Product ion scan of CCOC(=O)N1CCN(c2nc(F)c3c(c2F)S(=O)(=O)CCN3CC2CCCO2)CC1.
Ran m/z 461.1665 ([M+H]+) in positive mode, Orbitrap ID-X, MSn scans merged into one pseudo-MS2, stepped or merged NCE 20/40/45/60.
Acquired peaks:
medium (5-30%): 43.018 [C2H3O+], 56.049 [C3H6N+], 57.070 [C4H9+], 83.049 [C5H7O+], 88.039 [C3H6NO2+], 116.070 [C5H10NO2+], 282.141 [C14H18F2N3O+], 346.103 [C14H18F2N3O3S+]
strong (>30%): 67.054 [C5H7+], 85.064 [C5H9O+], 214.086, 461.167 [C19H27F2N4O5S+]
